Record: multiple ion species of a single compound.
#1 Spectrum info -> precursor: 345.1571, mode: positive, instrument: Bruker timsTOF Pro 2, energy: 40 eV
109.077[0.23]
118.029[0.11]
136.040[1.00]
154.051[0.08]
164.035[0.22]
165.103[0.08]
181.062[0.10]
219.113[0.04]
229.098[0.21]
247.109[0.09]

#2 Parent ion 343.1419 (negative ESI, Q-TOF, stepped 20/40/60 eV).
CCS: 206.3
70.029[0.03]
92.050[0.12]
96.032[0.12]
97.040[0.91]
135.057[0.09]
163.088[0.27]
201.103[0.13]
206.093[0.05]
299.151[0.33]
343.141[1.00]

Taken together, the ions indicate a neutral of 344.1498 from 345.1571 as [M+H]+, 344.1492 from 343.1419 as [M-H]-.
Question: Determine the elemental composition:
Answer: C17H20N4O4
Question: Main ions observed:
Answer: from the [M+H]+ precursor, 229.098 C13H13N2O2+, 164.035 C8H6NO3+, 136.040 C7H6NO2+, 118.029 C7H4NO+, 109.077 C6H9N2+
Question: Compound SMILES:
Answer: C(C)c1nc(C2(NC(=O)c3ccc(C(=O)O)c(C)n3)CCCC2)no1
